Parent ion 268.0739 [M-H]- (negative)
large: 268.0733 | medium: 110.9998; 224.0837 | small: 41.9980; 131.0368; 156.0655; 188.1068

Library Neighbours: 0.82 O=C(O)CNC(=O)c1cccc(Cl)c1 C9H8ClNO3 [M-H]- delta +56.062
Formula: C13H16ClNO3
Smiles: CC(C)CC(NC(=O)c1ccccc1Cl)C(=O)O
Instrument: Orbitrap ID-X
Collision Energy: merged NCE 20/30/60
